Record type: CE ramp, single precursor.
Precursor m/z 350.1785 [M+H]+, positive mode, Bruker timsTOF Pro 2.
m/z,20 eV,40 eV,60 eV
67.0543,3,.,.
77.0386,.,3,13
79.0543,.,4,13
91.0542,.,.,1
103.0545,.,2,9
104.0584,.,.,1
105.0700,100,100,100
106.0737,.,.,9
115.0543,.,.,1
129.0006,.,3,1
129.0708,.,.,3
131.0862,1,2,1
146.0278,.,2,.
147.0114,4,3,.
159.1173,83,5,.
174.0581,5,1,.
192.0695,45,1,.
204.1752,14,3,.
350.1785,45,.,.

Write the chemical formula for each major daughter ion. 204.1752 C14H22N+, 192.0695 C7H14NO3S+, 159.1173 C12H15+, 105.0700 C8H9+, 79.0543 C6H7+, 77.0386 C6H5+. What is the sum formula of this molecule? C19H27NO3S. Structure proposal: O=S1(=O)CCC(C(=O)N(CC)C(Cc2ccc(C)cc2)C2CC2)C1.
